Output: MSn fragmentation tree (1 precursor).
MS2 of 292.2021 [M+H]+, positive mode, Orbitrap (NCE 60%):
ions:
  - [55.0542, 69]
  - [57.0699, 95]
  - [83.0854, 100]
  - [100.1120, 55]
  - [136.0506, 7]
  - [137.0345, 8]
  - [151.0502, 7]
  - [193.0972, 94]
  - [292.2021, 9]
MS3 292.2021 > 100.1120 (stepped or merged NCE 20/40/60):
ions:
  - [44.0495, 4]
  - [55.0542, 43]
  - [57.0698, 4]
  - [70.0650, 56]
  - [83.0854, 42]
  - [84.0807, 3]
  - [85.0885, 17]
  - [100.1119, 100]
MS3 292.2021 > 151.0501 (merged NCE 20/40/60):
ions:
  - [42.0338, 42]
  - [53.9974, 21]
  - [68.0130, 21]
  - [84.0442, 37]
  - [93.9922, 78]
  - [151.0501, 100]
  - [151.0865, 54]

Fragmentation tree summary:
C16H26N3O2+ -(C10H12N2O2)-> C6H14N+
Elemental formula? C16H25N3O2
SMILES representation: C(#N)C(C1=NC(C(C)(C)C)CO1)C1=NC(C(C)(C)C)CO1
